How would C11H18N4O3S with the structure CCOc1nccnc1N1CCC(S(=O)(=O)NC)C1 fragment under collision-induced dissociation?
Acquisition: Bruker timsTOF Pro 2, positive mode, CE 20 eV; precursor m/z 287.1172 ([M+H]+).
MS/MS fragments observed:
strong (>30%): 164.0829 [C8H10N3O+] 192.1139 [C10H14N3O+] 287.1177 [C11H19N4O3S+]
medium (5-30%): 256.0758 [C10H14N3O3S+] 259.0868 [C9H15N4O3S+]
Collision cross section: 161.0
